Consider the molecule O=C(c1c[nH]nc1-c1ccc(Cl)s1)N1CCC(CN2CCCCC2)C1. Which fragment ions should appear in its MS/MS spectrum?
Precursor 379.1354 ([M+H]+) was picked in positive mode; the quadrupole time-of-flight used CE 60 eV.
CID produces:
Abundant [above 30% of base peak]: m/z 210.973 [C8H4ClN2OS+],183.962,155.968,98.097 [C6H12N+]
Less abundant [5-30%]: m/z 174.997 [C8H3N2OS+],154.972,84.082 [C5H10N+],176.004,167.968 [C7H3ClNS+],182.978 [C7H4ClN2S+]
Low abundance [below 5%]: m/z 128.957,169.171 [C10H21N2+],139.007,148.010 [C7H4N2S+],117.965 [C4H3ClS+]
